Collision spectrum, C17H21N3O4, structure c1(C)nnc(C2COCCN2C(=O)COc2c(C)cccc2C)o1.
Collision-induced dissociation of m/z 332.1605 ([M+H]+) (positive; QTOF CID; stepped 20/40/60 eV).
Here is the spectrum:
strong (>30%): 105.070 135.081 219.113
medium (5-30%): 70.029 77.039 79.054 85.052 86.060 98.060 103.054 127.063 163.076 182.093 210.088 248.129 332.161
weak (<5%): 107.086
